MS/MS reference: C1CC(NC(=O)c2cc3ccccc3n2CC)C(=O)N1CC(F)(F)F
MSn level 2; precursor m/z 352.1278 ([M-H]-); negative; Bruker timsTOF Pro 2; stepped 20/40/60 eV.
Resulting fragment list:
Dominant: 116.051 [C8H6N-]	352.128 [C17H17F3N3O2-]
Intermediate: 110.022 [C3H3F3N-]	187.032 [C7H5F2N2O2-]	207.039 [C7H6F3N2O2-]
Minor: 324.096 [C15H13F3N3O2-]
